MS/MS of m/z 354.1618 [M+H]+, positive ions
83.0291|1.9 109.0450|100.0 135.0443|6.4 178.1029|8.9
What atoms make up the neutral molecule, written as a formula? C20H20FN3O2
Main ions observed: 178.1029 C11H13FN+, 109.0450 C7H6F+
Identify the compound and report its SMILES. COc1ccc(-c2nc(CN(Cc3ccccc3F)C3CC3)no2)cc1
Instrument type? Bruker timsTOF Pro 2
Which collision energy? 40 eV
CCS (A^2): 182.8
